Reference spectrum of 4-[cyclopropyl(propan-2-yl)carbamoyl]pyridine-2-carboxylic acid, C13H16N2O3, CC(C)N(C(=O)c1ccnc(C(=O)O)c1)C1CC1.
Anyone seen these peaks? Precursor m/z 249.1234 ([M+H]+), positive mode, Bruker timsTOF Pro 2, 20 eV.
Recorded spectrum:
98.0975[7] [C6H12N+] 106.0658[2] [C7H8N+] 118.0661[21] 120.0817[3] 126.0922[17] [C7H12NO+] 133.0771[6] [C8H9N2+] 134.0845[5] [C8H10N2+] 136.0770[2]
146.0613[18] [C9H8NO+] 160.0766[6] [C10H10NO+] 161.0715[8] [C9H9N2O+] 162.0923[10] 175.1239[3] [C11H15N2+] 177.1395[5] [C11H17N2+] 203.1186[100] [C12H15N2O+] 221.1297[15] [C12H17N2O2+]
231.1133[38] [C13H15N2O2+] 249.1240[51] [C13H17N2O3+]
CCS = 159.3
